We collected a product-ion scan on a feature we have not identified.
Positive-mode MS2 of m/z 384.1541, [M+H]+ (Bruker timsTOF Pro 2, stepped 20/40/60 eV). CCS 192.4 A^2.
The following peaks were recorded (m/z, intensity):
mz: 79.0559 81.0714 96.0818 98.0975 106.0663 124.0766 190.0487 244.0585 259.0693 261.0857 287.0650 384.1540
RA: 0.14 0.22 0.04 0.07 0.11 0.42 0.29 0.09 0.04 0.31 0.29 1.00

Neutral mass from [M+H]+: 384.1541 - 1.0073 = 383.1468 Da.
Mass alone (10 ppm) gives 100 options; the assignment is C18H20F3N3O3, error +3.0 ppm, RDBE 9.
Diagnostic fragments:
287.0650 C12H10F3N2O3+, loss of C6H11N
261.0857 C11H12F3N2O2+, loss of C7H9NO
259.0693 C11H10F3N2O2+, loss of C7H11NO
244.0585 C11H9F3NO2+, loss of C7H12N2O
98.0975 C6H12N+, loss of C12H9F3N2O3
96.0818 C6H10N+, loss of C12H11F3N2O3
81.0714 C6H9+, loss of C12H12F3N3O3
Everything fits N-{2-oxo-1-[3-(trifluoromethoxy)phenyl]pyrrolidin-3-yl}-3-azabicyclo[4.1.0]heptane-3-carboxamide, C18H20F3N3O3, SMILES O=C(NC1CCN(c2cccc(OC(F)(F)F)c2)C1=O)N1CCC2CC2C1.
